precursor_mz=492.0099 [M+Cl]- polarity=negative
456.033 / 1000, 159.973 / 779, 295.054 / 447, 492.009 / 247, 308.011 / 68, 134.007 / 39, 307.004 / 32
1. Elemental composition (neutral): C22H17Cl2N3O2S
2. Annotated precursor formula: C22H17Cl3N3O2S-
3. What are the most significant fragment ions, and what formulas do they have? 456.033 C22H16Cl2N3O2S-; 307.004 C14H9Cl2N2O2-; 159.973 C6H4Cl2N-
4. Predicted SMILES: c1cccc2nc(COc3ccc(NC(=O)Nc4ccc(Cl)c(Cl)c4)c(C)c3)sc12
5. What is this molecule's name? diflapolin
6. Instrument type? Orbitrap ID-X
7. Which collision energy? NCE 15%
